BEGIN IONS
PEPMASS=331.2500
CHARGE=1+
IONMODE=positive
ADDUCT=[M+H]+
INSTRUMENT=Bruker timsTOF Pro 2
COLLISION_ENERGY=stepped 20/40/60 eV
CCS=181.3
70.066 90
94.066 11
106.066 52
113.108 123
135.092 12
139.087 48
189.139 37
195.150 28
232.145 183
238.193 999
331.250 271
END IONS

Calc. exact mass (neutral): 330.2420
Parent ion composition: C19H31N4O+
Fragment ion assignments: 238.193 C13H24N3O+; 232.145 C13H18N3O+; 113.108 C6H13N2+
Label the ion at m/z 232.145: C13H18N3O+
Which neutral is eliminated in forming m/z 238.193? C6H7N
What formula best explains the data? C19H30N4O
How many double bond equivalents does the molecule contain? 7
Anyone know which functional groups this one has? tertiary amine; urea; pyridine; piperidine
Give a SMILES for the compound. O=C(NC1CCCCC1)NC1CCN(CCc2ccncc2)CC1
